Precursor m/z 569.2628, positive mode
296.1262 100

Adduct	[2M+Na]+
Formula	C16H19NO3
Precursor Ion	C32H38N2NaO6+
Rdbe	8
Groups	carboxylic acid, amide, benzene ring, pyrrolidine
Name	1-benzoyl-octahydro-1H-indole-2-carboxylic acid
Smiles	O=C(O)C1CC2CCCCC2N1C(=O)c1ccccc1
Instrument	Bruker timsTOF Pro 2
Collision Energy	20/40/60 eV combined
Ccs	243.1
